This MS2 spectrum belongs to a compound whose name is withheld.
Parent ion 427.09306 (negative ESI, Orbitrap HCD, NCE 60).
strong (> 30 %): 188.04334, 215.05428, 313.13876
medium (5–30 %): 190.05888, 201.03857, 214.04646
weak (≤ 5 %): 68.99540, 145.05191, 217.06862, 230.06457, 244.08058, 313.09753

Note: [M+Cl]- assumed; M = 427.09306 - 34.9694 = 392.1237 Da.
Mass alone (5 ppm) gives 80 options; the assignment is C14H19F3N6O2S, error -1.5 ppm, RDBE 7.
Peak-by-peak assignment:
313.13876 C13H16F3N6-, loss of CH3ClO2S
68.99540 CF3-, loss of C13H19ClN6O2S
Candidate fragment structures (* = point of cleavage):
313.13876 *N1CCCC1CNc1nn2c(C(F)(F)F)nnc2c(C)c1C
68.99540 *C(F)(F)F
Annotation: Cc1c(NCC2CCCN2S(C)(=O)=O)nn2c(C(F)(F)F)nnc2c1C, C14H19F3N6O2S
